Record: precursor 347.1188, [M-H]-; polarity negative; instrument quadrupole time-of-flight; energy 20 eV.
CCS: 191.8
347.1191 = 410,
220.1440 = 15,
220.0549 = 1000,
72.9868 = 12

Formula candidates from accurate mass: C15H28Cl2F2S (+1.1 ppm), C16H20N4O3S (+1.3 ppm), C15H22ClFN2O4 (+2.5 ppm); 86 CHNOPSFCl formulas within 10 ppm. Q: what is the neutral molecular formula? C16H20N4O3S. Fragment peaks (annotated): 220.0549 C10H10N3OS-. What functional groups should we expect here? methoxy; urea; benzene ring. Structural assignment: O1CCCC1CNC(=O)Nc1nnc(Cc2cccc(OC)c2)s1.
